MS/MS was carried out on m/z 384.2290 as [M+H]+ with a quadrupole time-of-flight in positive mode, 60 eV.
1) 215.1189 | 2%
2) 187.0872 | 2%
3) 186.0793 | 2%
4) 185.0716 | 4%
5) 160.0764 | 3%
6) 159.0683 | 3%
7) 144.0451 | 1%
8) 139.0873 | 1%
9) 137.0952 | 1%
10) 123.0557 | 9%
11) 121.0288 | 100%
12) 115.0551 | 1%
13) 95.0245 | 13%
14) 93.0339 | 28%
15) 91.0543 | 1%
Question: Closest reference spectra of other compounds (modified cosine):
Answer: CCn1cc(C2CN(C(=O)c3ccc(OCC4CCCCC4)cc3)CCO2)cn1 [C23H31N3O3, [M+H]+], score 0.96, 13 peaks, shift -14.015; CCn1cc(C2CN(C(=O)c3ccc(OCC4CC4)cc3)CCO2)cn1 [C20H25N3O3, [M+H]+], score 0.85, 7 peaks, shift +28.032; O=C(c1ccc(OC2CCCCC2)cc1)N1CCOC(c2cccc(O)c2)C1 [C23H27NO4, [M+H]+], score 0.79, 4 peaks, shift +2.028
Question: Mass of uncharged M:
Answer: 383.2209
Question: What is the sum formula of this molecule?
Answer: C22H29N3O3
Question: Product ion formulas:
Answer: 123.0557 C6H7N2O+; 121.0288 C7H5O2+; 95.0245 C4H3N2O+; 93.0339 C6H5O+
Question: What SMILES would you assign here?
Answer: CCn1cc(C2CN(C(=O)c3ccc(OC4CCCCC4)cc3)CCO2)cn1
